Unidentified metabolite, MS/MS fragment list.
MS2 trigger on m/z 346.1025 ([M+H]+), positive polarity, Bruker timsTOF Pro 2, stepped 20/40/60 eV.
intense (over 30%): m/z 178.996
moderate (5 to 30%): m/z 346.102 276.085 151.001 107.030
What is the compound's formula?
C17H16FN3O2S
Write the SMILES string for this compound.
O=C(c1cc2cc(F)ccc2s1)N1CCCCCC1c1ncon1
Known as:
1-(5-fluoro-1-benzothiophene-2-carbonyl)-2-(1,2,4-oxadiazol-3-yl)azepane
